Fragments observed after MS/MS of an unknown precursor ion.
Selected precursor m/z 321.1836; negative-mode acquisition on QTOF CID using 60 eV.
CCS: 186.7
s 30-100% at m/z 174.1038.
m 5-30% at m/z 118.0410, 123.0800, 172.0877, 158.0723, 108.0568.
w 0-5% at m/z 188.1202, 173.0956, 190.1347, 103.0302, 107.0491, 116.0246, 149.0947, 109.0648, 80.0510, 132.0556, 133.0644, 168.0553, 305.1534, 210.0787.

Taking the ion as [M-H]-, the neutral mass is 321.1836 + 1.0073 = 322.1909 Da.
Formula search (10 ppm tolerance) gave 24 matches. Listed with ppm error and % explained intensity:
C18H22N6 +0.9 ppm, 96%
C15H23FN6O -2.7 ppm, 96%
C17H27ClN4 -4.8 ppm, 95%
C15H26N6S -9.6 ppm, 94%
C10H23FN8O3 +9.8 ppm, 23%
Equal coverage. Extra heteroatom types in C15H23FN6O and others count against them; C18H22N6 stands (+0.9 ppm, RDBE 11).
Identify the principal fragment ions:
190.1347 C11H16N3-, loss of C7H5N3
188.1202 C11H14N3-, loss of C7H7N3
174.1038 C10H12N3-, loss of C8H9N3
173.0956 C10H11N3-, loss of C8H10N3
172.0877 C10H10N3-, loss of C8H11N3
158.0723 C9H8N3-, loss of C9H13N3
123.0800 C6H9N3-, loss of C12H12N3
118.0410 C6H4N3-, loss of C12H17N3
108.0568 C5H6N3-, loss of C13H15N3
Suggested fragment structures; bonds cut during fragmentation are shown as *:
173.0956 *C1CN(c2ccc(C#N)nc2)CC1*
172.0877 *C1CN(c2ccc(C#N)nc2)CC1*
123.0800 *C(*)c1nc(C(C)C)n[nH]1
118.0410 *N(*)c1ccc(C#N)nc1
All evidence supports C18H22N6 with the connectivity CC(C)c1n[nH]c(C2CN(c3ccc(C#N)nc3)CC2C2CC2)n1.
